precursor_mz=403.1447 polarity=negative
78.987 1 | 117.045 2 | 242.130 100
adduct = [M-H]-
formula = C19H24N4O4S
fragments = 242.130 C14H16N3O-
groups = amide; sulfone; pyridine; imidazole
smiles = O=C(NC1CCS(=O)(=O)C1)c1nc(C(=O)N2CCCCCC2)c2ccccn12
instrument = Bruker timsTOF Pro 2
collision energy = 40 eV
ccs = 201.6
